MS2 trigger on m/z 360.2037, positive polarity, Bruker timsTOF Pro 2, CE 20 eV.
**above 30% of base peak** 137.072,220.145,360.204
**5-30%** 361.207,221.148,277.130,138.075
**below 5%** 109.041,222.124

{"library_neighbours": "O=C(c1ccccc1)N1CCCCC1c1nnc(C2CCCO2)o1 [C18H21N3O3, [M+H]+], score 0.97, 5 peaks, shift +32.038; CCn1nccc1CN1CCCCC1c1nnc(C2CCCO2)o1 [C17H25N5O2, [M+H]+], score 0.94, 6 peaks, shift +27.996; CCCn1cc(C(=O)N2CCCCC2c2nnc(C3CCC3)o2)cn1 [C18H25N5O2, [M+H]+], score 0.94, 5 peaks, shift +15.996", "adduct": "[M+H]+", "formula": "C18H25N5O3", "precursor_ion": "C18H26N5O3+", "fragments": "220.145 C12H18N3O+; 137.072 C7H9N2O+", "rdbe": "9", "smiles": "CCn1nc(C)cc1C(=O)N1CCCCC1c1nnc(C2CCCO2)o1"}
